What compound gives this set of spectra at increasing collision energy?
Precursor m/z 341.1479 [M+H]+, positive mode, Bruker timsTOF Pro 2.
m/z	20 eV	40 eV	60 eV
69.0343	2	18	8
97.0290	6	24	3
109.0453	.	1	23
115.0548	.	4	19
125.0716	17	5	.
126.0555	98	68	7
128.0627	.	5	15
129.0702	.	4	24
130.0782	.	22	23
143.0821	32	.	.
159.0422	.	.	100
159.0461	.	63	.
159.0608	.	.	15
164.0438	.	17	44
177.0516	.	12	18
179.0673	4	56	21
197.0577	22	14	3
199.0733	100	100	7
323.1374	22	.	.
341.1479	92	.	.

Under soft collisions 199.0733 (C11H10F3+) leads; under hard collisions 159.0422 (C8H6F3+) leads.
Fragments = 323.1374 C17H18F3N2O+; 199.0733 C11H10F3+; 197.0577 C11H8F3+; 177.0516 C11H7F2+; 159.0608 C11H8F+; 159.0422 C8H6F3+; 143.0821 C6H11N2O2+; 130.0782 C10H10+
Formula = C17H19F3N2O2
Smiles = CNC(=O)C1(C(=O)NC2CC(c3ccc(C(F)(F)F)cc3)C2)CC1
